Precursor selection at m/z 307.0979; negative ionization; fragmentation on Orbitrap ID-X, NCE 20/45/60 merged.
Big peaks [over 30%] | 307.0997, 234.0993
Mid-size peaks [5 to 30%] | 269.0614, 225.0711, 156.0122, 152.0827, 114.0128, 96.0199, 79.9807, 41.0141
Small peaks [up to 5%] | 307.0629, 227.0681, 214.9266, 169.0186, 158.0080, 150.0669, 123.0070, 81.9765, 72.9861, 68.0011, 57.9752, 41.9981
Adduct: [M-H]-
Neutral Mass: 308.1055
Candidate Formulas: C12H16N6O2S (-1.2 ppm), C17H18F2OS (+1.7 ppm), C13H17N4O3P (+4.4 ppm); 24 CHNOPSFCl formulas within 5 ppm
Formula: C12H16N6O2S
Smiles: Cc1nnc(NC(=O)Cn2nc3n(c2=O)CCCCC3)s1
